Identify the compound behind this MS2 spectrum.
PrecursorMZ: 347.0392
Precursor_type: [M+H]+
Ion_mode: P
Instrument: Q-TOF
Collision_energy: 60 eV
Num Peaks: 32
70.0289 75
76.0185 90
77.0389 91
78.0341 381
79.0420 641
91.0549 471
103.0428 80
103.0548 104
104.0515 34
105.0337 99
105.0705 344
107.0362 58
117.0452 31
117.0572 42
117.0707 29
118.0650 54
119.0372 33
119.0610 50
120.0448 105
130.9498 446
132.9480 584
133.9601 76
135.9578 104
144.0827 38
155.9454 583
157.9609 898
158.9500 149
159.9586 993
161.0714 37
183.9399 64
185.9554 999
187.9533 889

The [M+H]+ assignment implies a neutral mass of 347.0392 - 1.0073 = 346.0319 Da.
The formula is C16H15BrN2O2 (+0.7 ppm, RDBE 10).
Observed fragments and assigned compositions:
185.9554 C6H5BrNO+, loss of C10H11NO
157.9609 C5H5BrN+, loss of C11H11NO2
155.9454 C5H3BrN+, loss of C11H13NO2
91.0549 C7H7+, loss of C9H9BrN2O2; benzyl/tropylium
79.0420 C5H5N+, loss of C11H11BrNO2
Substructure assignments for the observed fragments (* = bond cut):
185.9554 *C(=O)c1cncc(Br)c1
157.9609 *c1cncc(Br)c1
155.9454 *c1cncc(Br)c1
91.0549 *C(*)c1ccccc1
The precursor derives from 4-(5-bromopyridine-3-carbonyl)-2-phenylmorpholine (C16H15BrN2O2), SMILES C1COC(c2ccccc2)CN1C(=O)c1cncc(Br)c1.
